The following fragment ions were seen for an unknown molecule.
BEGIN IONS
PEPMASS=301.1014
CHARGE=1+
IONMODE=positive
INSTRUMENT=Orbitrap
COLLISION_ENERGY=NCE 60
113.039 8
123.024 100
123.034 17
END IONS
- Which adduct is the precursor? [M+H]+
- Give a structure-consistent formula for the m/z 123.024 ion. C7H4FO+
- Formula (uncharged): C13H17FN2O3S
- Substructures: amide; sulfonamide; benzene ring; aryl fluoride
- Which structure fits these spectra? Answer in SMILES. N1(C(=O)c2ccc(F)cc2)CCCN(S(C)(=O)=O)CC1
